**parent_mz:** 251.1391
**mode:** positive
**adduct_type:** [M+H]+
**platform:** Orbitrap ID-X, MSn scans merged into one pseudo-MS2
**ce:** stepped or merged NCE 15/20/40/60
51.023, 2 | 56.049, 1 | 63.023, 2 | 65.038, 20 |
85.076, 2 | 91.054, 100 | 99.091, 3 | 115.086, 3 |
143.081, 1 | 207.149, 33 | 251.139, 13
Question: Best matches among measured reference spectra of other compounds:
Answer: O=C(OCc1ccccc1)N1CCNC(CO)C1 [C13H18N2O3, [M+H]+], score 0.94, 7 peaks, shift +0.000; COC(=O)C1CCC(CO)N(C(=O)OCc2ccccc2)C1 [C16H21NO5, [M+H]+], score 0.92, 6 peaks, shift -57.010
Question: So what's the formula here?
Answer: C13H18N2O3
Question: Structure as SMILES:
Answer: O=C(OCc1ccccc1)N1CCNCC1CO
Question: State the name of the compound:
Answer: Benzyl 2-(hydroxymethyl)piperazine-1-carboxylate
